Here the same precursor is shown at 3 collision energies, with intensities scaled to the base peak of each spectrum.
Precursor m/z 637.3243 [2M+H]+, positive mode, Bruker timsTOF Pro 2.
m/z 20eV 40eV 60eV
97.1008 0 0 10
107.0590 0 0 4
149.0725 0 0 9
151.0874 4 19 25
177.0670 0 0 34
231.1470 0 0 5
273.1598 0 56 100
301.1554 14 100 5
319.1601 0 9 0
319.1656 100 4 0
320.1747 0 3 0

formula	C17H22N2O4
smiles	CC(=O)Nc1ccc(NC(=O)CC2(C(=O)O)CCCCC2)cc1
name	1-{[(4-acetamidophenyl)carbamoyl]methyl}cyclohexane-1-carboxylic acid
